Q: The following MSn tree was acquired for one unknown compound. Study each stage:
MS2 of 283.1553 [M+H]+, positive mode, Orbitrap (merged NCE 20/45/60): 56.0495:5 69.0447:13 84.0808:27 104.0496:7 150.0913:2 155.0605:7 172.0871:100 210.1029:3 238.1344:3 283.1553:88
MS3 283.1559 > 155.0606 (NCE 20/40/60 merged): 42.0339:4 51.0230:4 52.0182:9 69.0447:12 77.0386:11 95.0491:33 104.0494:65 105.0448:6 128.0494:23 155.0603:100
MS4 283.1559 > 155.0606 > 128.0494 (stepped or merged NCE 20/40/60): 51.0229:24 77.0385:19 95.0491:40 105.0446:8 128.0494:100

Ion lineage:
C16H19N4O+ -(C6H12N2O)-> C10H7N2+ -(CHN)-> C9H6N+
1. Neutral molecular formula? C16H18N4O
2. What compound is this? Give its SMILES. O=C1NCCCCC1Nc1ccnc(-c2ccccc2)n1
